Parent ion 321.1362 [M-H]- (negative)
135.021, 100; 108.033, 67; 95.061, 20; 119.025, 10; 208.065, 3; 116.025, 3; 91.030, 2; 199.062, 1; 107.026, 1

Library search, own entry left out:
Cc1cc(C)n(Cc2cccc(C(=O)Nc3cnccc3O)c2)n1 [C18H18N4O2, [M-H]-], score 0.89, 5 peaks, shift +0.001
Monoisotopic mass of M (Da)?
322.1430
Predicted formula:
C18H18N4O2
Assign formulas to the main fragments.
135.021 C6H3N2O2-, 108.033 C5H4N2O-, 95.061 C5H7N2-
Give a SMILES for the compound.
c1(NC(=O)c2ccc(Cn3nc(C)cc3C)cc2)cnccc1O
What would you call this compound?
4-[(3,5-dimethyl-1H-pyrazol-1-yl)methyl]-N-(4-hydroxypyridin-3-yl)benzamide
Instrument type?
Bruker timsTOF Pro 2
Which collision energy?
60 eV
CCS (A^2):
185.7
